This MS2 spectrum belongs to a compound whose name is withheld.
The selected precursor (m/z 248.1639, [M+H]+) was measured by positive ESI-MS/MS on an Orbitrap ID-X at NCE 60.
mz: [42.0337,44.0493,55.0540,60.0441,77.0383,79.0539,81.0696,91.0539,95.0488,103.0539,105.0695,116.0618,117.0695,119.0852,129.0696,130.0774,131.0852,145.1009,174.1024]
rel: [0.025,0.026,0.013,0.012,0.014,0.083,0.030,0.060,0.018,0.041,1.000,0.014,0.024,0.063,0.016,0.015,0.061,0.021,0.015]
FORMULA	C15H21NO2
SMILES	Cc1ccc(C2C(C)CCCN2CC(=O)O)cc1
